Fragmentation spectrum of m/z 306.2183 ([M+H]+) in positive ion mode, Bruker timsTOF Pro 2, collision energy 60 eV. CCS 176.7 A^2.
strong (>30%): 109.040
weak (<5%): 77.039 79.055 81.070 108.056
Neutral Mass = 305.2103
Formula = C17H27N3O2
Smiles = CCC(CC)n1nc(C)cc1C(=O)N1CC(C2CCOC2)C1
